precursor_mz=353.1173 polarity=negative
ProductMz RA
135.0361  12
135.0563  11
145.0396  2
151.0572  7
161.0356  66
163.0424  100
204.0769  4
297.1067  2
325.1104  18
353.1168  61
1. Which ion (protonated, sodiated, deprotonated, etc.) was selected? [M-H]-
2. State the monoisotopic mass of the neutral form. 354.1241
3. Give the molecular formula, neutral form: C17H15FN6O2
4. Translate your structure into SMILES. CC(C(=O)Nc1ccc(C(N)=O)cc1)n1nnc(-c2ccc(F)cc2)n1
5. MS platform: Bruker timsTOF Pro 2
6. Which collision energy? 20 eV
7. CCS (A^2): 190.8
